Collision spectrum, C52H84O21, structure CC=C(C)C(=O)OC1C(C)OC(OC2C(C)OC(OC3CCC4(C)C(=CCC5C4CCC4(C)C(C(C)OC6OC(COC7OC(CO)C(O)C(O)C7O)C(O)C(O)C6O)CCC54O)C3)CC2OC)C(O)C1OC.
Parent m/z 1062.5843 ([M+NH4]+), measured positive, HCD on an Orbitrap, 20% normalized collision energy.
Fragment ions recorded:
"peak_mz","I"
"83.049","0.08"
"95.049","0.11"
"97.065","0.55"
"111.044","0.08"
"113.060","0.23"
"179.055","0.14"
"211.097","0.08"
"223.097","0.13"
"241.107","0.26"
"243.123","1.00"
"255.123","0.13"
"281.226","0.13"
"283.243","0.08"
"299.237","0.24"
"301.252","0.07"
"355.175","0.88"
